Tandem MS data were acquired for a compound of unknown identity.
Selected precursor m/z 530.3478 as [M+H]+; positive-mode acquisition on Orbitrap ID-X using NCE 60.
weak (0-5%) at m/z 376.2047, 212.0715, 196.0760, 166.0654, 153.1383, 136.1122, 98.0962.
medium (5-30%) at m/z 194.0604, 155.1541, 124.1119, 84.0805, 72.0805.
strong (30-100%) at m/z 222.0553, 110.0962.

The [M+H]+ assignment implies a neutral mass of 530.3478 - 1.0073 = 529.3405 Da.
With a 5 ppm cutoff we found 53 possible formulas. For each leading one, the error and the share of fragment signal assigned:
C32H43N5O2 -2.2 ppm, 98%
C23H45FN9O2P -2.4 ppm, 99%
C23H50F2N5O2PS +2.7 ppm, 98%
C24H45ClFN9O -2.7 ppm, 98%
C20H49ClN9O3P +3.9 ppm, 97%
Tie-break: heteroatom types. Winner C32H43N5O2 (-2.2 ppm, RDBE 14); runner-up C23H45FN9O2P needs more element kinds.
Major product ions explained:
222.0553 C14H8NO2+, loss of C18H36N4
196.0760 C13H10NO+, loss of C19H34N4O
194.0604 C13H8NO+, loss of C19H36N4O
155.1541 C9H19N2+, loss of C23H25N3O2
153.1383 C9H17N2+, loss of C23H27N3O2
124.1119 C8H14N+, loss of C24H30N4O2
110.0962 C7H12N+, loss of C25H32N4O2
84.0805 C5H10N+, loss of C27H34N4O2; tetrahydropyridinium (piperidine type)
72.0805 C4H10N+, loss of C28H34N4O2
Pretty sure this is O=C(c1ccc(C(=O)N2CCC(N3CCCC3)CC2)c(Nc2ccccc2)c1)N1CCC(N2CCCC2)CC1 - formula checks out as C32H43N5O2.
